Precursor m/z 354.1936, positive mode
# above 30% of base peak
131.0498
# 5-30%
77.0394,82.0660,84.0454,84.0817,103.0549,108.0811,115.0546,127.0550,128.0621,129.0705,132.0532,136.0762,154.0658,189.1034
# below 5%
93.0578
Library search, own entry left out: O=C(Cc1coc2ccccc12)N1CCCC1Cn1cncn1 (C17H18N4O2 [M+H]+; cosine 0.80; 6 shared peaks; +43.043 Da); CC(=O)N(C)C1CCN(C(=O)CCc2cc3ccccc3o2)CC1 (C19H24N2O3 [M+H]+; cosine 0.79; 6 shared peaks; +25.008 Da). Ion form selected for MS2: [M+H]+. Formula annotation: C19H23N5O2. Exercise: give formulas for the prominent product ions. 131.0498 C9H7O+; 103.0549 C8H7+; 84.0817 C5H10N+; 82.0660 C5H8N+; 77.0394 C6H5+. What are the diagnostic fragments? 84.0817 = tetrahydropyridinium (piperidine type); 77.0394 = phenyl. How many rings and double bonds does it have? 11. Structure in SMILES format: Cc1c(C(=O)N(C)Cc2cc3ccccc3o2)nnn1C1CCNCC1. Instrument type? Bruker timsTOF Pro 2. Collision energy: 60 eV. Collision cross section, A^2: 183.3.
